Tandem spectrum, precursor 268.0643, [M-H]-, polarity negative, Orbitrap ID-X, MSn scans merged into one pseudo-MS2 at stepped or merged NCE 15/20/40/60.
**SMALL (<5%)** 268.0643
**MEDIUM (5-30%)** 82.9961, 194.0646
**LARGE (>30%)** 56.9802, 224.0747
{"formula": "C12H15NO4S", "fragments": "224.0747 C11H14NO2S-, 194.0646 C10H12NOS-, 82.9961 C4H3S-", "smiles": "CCC1COCCN1C(=O)c1ccc(C(=O)O)s1"}
